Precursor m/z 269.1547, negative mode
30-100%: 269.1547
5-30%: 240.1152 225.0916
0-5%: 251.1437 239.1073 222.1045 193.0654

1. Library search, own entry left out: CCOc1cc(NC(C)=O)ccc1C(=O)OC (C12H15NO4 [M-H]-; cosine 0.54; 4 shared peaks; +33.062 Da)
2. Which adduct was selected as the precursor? [M-H]-
3. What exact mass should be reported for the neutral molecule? 270.1620
4. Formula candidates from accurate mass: C18H22O2 (0.0 ppm), C10H24ClFN4O (-1.1 ppm), C11H22N6S (-2.6 ppm), C13H25F3S (-3.4 ppm); 9 CHNOPSFCl formulas within 5 ppm
5. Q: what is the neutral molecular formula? C18H22O2
6. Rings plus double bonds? 8
7. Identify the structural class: Benzene and substituted derivatives
8. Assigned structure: CCCc1ccc(O)c(-c2cc(CCC)ccc2O)c1
9. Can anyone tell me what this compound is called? Tetrahydromagnolol
10. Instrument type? Orbitrap ID-X
11. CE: NCE 20/60 merged
